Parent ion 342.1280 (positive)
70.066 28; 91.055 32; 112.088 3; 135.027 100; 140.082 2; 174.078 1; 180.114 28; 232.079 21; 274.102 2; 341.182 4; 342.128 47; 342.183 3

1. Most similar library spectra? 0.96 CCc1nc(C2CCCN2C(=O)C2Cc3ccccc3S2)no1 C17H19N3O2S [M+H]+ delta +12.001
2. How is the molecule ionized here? [M+H]+
3. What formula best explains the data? C18H19N3O2S
4. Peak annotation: 135.027 C8H7S+, 91.055 C7H7+, 70.066 C4H8N+
5. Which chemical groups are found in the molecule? amide; thioether; benzene ring; pyrrolidine
6. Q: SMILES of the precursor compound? O=C(C1Cc2ccccc2S1)N1CCCC1c1noc(C2CC2)n1
7. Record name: 5-cyclopropyl-3-[1-(2,3-dihydro-1-benzothiophene-2-carbonyl)pyrrolidin-2-yl]-1,2,4-oxadiazole
8. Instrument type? Bruker timsTOF Pro 2
9. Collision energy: stepped 20/40/60 eV
10. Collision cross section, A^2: 180.4
